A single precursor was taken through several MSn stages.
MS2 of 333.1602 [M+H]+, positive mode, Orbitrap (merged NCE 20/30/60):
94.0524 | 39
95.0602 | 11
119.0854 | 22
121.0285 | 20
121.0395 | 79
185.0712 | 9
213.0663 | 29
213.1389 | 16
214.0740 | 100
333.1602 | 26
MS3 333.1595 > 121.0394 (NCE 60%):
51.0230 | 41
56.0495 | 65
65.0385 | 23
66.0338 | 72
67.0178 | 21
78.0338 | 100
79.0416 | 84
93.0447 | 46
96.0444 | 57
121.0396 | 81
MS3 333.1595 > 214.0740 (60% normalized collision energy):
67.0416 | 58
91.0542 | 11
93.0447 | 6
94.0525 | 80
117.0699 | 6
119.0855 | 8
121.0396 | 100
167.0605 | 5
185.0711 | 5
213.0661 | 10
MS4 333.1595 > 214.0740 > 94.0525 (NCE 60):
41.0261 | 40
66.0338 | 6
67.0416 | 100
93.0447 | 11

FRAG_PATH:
C21H21N2O2+ -(C15H16O)-> C6H5N2O+
C21H21N2O2+ -(C9H11)-> C12H10N2O2+ -(C7H4O2)-> C5H6N2+
Neutral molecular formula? C21H20N2O2. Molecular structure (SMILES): c1ccc(CC)c(COc2ccccc2C(=O)Nc2cccnc2)c1. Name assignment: Ly93.
